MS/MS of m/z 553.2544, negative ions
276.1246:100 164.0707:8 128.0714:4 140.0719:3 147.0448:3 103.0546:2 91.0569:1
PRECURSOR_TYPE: [2M-H]-. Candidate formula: C15H19NO4. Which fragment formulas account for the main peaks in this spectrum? 276.1246 C15H18NO4-, 164.0707 C9H10NO2-, 128.0714 C6H10NO2-. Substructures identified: carboxylic acid; amide; benzene ring. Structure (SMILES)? O=C(NC(Cc1ccccc1)C(=O)O)C1CCOCC1. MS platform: Bruker timsTOF Pro 2. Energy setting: 20/40/60 eV combined. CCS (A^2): 232.7.
